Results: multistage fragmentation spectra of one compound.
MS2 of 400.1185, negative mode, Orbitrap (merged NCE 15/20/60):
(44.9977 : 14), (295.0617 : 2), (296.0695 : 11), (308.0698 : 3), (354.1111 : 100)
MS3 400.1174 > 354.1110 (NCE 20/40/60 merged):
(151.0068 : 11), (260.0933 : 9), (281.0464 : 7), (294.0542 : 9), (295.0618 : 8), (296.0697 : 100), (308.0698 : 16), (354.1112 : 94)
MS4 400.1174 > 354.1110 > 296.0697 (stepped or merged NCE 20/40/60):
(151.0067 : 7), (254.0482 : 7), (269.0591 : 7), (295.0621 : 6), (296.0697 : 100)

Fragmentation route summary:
C19H19ClN5O3- -(CH2O2)-> C18H17ClN5O- -(C3H6O)-> C15H11ClN5-
1. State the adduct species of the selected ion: [M+HCOO]-
2. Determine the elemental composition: C18H18ClN5O
3. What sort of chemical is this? Benzene and substituted derivatives / Aniline and substituted anilines
4. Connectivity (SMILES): OCCCNc1cc(-c2ccnc(Nc3cccc(Cl)c3)n2)ccn1
